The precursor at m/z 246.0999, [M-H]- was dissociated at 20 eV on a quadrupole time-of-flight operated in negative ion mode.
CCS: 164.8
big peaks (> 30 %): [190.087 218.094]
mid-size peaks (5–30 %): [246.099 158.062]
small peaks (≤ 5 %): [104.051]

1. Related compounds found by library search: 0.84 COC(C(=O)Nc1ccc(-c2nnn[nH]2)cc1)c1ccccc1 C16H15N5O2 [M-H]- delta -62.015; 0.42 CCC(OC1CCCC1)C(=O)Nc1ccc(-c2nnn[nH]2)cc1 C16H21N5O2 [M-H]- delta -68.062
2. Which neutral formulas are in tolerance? C11H13N5O2 (+1.0 ppm), C8H17ClF3N3 (+3.5 ppm), C8H14FN5O3 (-3.6 ppm), C6H14ClN9 (+4.5 ppm), C6H13F4N5O (+6.3 ppm); 10 CHNOPSFCl formulas within 10 ppm
3. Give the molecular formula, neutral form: C11H13N5O2
4. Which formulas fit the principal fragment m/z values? 158.062 C10H8NO-
5. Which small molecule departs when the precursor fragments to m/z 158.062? CH4N4O
6. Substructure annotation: amide, methoxy, benzene ring
7. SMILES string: COC(C)C(=O)Nc1ccc(-c2nnn[nH]2)cc1
